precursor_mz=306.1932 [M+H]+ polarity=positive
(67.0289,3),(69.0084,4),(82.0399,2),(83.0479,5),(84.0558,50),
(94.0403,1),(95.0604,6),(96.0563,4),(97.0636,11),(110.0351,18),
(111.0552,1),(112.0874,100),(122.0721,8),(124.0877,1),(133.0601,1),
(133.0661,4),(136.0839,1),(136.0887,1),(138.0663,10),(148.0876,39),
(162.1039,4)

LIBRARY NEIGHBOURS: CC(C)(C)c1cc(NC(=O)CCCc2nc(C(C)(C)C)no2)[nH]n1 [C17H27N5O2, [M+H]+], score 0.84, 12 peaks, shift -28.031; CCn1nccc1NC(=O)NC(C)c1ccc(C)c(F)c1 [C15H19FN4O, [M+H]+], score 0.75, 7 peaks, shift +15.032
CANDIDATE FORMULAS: C15H23N5O2 (+2.5 ppm), C14H28ClN3O2 (-3.5 ppm), C15H31NOS2 (+4.0 ppm), C10H24ClN9 (+5.3 ppm), C10H23F4N5O (+6.7 ppm); 10 CHNOPSFCl formulas within 10 ppm
FORMULA: C15H23N5O2
FRAGMENTS: 148.0876 C8H10N3+; 138.0663 C6H8N3O+; 112.0874 C5H10N3+; 110.0351 C4H4N3O+; 84.0558 C3H6N3+
SMILES: CCc1cc(NC(=O)CCCc2nc(C(C)(C)C)no2)[nH]n1
INSTRUMENT: Bruker timsTOF Pro 2
COLLISION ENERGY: 60 eV
CCS: 177.0
